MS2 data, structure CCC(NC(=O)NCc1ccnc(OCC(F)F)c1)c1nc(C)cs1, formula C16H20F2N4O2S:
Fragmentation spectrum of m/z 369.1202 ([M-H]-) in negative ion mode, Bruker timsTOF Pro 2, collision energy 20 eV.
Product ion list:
173.0348 <107>; 193.0427 <73>
213.0485 <1000>; 270.1082 <319>
270.1154 <89>; 282.1071 <253>
340.0786 <63>; 369.1233 <732>
